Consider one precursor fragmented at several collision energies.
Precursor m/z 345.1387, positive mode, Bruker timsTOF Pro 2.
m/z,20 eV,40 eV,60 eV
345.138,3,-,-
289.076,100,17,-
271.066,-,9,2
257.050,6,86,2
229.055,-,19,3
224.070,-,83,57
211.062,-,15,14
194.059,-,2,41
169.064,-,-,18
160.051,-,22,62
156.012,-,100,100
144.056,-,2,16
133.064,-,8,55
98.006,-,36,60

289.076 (C13H13N4O2S+) is most intense at low collision energy but is overtaken by 156.012 (C6H6NO2S+) at high collision energy.
adduct: [M+H]+
fragments: 289.076 C13H13N4O2S+; 257.050 C12H9N4OS+; 229.055 C11H9N4S+; 160.051 C8H6N3O+; 156.012 C6H6NO2S+; 144.056 C8H6N3+; 98.006 C4H4NS+
formula: C17H20N4O2S
smiles: COCc1nc(C(=O)Nc2nc3ccccc3n2C(C)(C)C)cs1
name: N-(1-tert-butyl-1H-1,3-benzodiazol-2-yl)-2-(methoxymethyl)-1,3-thiazole-4-carboxamide
